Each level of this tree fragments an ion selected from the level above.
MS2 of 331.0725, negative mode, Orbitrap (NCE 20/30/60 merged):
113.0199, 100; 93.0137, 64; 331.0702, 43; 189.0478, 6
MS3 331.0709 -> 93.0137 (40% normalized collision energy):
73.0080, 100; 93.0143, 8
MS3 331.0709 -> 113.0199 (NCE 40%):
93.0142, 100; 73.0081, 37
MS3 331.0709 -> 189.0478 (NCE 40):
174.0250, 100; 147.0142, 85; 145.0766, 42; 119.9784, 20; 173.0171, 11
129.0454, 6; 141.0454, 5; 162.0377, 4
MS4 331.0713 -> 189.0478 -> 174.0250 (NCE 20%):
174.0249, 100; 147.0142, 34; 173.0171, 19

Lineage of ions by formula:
C17H13F2N2OS- -(C11H11FN2OS)-> C6H2F-
Adduct: [M-H]-
Formula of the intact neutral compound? C17H14F2N2OS
In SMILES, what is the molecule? CC1CCc2sc(NC(=O)c3c(F)cccc3F)c(C#N)c2C1
